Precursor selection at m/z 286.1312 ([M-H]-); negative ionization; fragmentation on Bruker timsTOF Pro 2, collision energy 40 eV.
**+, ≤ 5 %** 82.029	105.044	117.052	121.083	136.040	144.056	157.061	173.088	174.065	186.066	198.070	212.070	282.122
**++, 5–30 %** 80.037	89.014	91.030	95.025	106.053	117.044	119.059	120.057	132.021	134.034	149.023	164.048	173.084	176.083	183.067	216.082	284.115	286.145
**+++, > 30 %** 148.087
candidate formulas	C14H17N5O2 (+0.9 ppm), C11H23F2NO3S (+6.3 ppm), C7H22FN7S2 (+7.9 ppm); 19 CHNOPSFCl formulas within 10 ppm
formula	C14H17N5O2
fragments	164.048 C7H6N3O2-, 148.087 C8H10N3-, 134.034 C6H4N3O-, 120.057 C6H6N3-, 117.044 C7H5N2-, 95.025 C4H3N2O-, 89.014 C5HN2-, 80.037 C4H4N2-
smiles	COc1ccc(C(=O)N2CCCC(c3ncc[nH]3)C2)nn1
